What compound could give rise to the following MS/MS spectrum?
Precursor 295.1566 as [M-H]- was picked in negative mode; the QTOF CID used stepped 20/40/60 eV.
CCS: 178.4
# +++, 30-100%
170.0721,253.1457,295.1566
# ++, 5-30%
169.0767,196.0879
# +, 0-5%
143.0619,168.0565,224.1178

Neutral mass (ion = [M-H]-): 295.1566 + 1.0073 = 296.1639 Da.
Taking C17H20N4O from the 20 candidates at 10 ppm (+0.6 ppm error, RDBE 10).
So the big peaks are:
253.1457 C15H17N4-, loss of ketene (C2H2O)
196.0879 C12H10N3-, loss of C5H9NO
170.0721 C10H8N3-, loss of C7H11NO
169.0767 C11H9N2-, loss of C6H10N2O
For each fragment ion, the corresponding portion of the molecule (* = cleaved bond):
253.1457 *N1CCC(Nc2cc(-c3ccccc3)ncn2)CC1
170.0721 *Nc1cc(-c2ccccc2)ncn1
Our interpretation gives 1-{4-[(6-phenylpyrimidin-4-yl)amino]piperidin-1-yl}ethan-1-one (C17H20N4O): CC(=O)N1CCC(Nc2cc(-c3ccccc3)ncn2)CC1
